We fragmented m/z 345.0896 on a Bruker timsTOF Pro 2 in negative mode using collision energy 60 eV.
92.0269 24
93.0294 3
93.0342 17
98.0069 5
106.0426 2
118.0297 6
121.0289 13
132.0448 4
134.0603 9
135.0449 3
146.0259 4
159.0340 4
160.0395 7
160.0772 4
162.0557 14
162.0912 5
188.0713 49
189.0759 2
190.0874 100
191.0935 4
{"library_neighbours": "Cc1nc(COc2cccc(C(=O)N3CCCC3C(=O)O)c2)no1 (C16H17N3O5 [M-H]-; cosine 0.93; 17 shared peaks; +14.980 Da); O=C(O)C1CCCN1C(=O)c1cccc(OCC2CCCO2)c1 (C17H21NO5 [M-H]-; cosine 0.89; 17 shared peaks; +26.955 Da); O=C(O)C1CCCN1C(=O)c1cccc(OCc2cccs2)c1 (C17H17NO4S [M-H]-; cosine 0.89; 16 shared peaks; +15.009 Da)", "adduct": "[M-H]-", "formula": "C17H18N2O4S", "fragments": "190.0874 C11H12NO2-, 188.0713 C11H10NO2-, 162.0557 C9H8NO2-, 93.0342 C6H5O-, 92.0269 C6H4O-", "smiles": "Cc1nc(COc2cccc(C(=O)N3CCCC3C(=O)O)c2)cs1"}
